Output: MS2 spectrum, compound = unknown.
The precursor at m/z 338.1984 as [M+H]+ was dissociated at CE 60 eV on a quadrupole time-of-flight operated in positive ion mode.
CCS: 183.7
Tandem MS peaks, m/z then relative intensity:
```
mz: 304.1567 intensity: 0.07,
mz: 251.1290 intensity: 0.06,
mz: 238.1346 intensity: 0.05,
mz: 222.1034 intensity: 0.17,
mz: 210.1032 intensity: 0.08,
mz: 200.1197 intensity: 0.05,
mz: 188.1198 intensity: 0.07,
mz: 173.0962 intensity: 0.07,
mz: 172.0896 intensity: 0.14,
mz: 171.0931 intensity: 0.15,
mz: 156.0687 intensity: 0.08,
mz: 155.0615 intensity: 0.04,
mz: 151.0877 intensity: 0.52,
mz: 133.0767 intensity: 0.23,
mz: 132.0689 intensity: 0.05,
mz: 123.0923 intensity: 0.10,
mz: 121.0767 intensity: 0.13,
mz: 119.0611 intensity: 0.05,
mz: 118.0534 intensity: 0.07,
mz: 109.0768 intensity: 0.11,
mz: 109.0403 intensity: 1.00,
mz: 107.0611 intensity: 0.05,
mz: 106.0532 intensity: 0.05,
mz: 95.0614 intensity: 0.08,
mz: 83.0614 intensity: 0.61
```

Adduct [M+H]+ -> M = 338.1984 - 1.0073 = 337.1911 Da
Of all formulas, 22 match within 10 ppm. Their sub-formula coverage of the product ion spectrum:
C16H24FN5O2 -0.8 ppm, 89%
C17H28N3O2P -2.3 ppm, 89%
C19H23N5O +2.6 ppm, 97%
Consensus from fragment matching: C19H23N5O (+2.6 ppm error, RDBE 11).
Interpreting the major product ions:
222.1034 C14H12N3+, loss of C5H12N2O
172.0896 C10H10N3+, loss of C9H14N2O
171.0931 C11H11N2+, loss of C8H13N3O
151.0877 C8H11N2O+, loss of C11H13N3
133.0767 C8H9N2+, loss of C11H15N3O
121.0767 C7H9N2+, loss of C12H15N3O
109.0768 C6H9N2+, loss of C13H15N3O
109.0403 C5H5N2O+, loss of C14H19N3
83.0614 C4H7N2+, loss of C15H17N3O
Thus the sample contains rac-N-[(2R,3R)-2-(1-methyl-1H-imidazol-2-yl)oxolan-3-yl]-6-(propan-2-yl)quinazolin-4-amine (C19H23N5O), drawn as C1(c2nccn2C)OCCC1Nc1ncnc2ccc(C(C)C)cc12.
